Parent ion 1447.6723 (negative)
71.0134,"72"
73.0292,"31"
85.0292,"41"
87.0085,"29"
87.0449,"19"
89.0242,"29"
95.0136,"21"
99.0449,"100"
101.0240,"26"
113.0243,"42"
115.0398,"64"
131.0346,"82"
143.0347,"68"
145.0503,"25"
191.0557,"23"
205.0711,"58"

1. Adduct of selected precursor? [M-H]-
2. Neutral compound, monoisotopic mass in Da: 1448.6824
3. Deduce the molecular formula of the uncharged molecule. C69H108O32
4. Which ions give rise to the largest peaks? 143.0347 C6H7O4-; 131.0346 C5H7O4-; 115.0398 C5H7O3-; 99.0449 C5H7O2-; 71.0134 C3H3O2-
5. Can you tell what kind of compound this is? Terpene glycosides
6. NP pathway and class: Terpenoids / Triterpenoids
7. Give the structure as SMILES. CC=C(C)C(=O)OC1C(OC(=O)C(C)=CC)C23C(O)CC4(C)C5(C)CCC6C(C)(C)C(OC7OC(C(=O)O)C(O)C(OC8OC(CO)C(O)C(O)C8OC8OC(C)C(O)C(O)C8OC8OCC(O)C(O)C8O)C7OC7OC(CO)C(O)C(O)C7O)CCC6(C)C5CCC4(OC2O)C3CC1(C)C
8. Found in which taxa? Maesa japonica
9. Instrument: Orbitrap ID-X
10. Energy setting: 45% (normalized)
